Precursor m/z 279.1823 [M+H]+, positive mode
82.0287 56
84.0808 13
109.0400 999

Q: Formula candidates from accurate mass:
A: C14H22N4O2 (+2.7 ppm), C12H27N2O3P (-3.3 ppm), C13H27ClN2O2 (-3.9 ppm), C14H30OS2 (+4.4 ppm), C11H26N4O2S (-9.4 ppm); 8 CHNOPSFCl formulas within 10 ppm
Q: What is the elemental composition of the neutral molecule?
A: C14H22N4O2
Q: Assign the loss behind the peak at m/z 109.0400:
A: C9H18N2O
Q: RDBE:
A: 6
Q: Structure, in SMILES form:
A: Cc1c(C(=O)N2CCCNC(=O)C2C)cnn1C(C)C
Q: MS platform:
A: Bruker timsTOF Pro 2
Q: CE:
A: 60 eV
Q: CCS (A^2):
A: 167.1
